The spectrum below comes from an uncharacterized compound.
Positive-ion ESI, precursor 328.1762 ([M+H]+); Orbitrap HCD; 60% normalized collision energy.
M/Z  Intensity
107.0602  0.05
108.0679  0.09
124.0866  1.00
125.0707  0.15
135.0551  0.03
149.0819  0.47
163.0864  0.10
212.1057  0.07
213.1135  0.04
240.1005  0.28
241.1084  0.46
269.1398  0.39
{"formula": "C17H21N5O2", "smiles": "CCOc1ccc(NC(=NC(C)=O)Nc2nc(C)cc(C)n2)cc1"}
